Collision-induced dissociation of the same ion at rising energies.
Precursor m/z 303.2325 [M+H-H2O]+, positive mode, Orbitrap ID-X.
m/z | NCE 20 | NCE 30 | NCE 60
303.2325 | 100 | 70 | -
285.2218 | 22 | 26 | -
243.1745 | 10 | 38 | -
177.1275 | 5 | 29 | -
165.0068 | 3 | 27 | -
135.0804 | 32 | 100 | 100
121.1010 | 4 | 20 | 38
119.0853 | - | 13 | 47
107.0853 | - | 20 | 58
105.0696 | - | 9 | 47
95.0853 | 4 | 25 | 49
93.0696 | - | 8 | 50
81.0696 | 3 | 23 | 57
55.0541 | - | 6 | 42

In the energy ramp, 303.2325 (C20H31O2+) starts as the base peak and 135.0804 (C9H11O+) ends as it.
{"fragments": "285.2218 C20H29O+, 243.1745 C17H23O+, 177.1275 C12H17O+, 135.0804 C9H11O+, 121.1010 C9H13+, 119.0853 C9H11+, 107.0853 C8H11+, 105.0696 C8H9+", "formula": "C20H32O3", "smiles": "CC1=CC(=O)CC2C1(C)CCC(C)C2(C)CCC(C)CC(=O)O", "name": "DITERPENE DERIV 329", "main_family": "Asteraceae"}
